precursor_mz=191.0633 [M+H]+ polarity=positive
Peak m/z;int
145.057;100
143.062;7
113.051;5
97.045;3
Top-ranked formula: C7H8F2N2O2. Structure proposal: FC(F)c1cc(C)nn1CC(=O)O. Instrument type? Orbitrap ID-X. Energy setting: 30% (normalized).
